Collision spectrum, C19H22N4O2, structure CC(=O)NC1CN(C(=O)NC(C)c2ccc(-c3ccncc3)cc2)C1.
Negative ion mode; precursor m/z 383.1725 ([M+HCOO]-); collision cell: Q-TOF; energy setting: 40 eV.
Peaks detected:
113.0730	100	C5H9N2O-
154.0660	91	C11H8N-
84.0456	64	C4H6NO-
207.0780	9
111.0550	5	C5H7N2O-
156.0780	3	C6H10N3O2-
265.1421	3
159.0777	3
93.0447	3	C5H5N2-
CCS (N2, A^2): 199.6
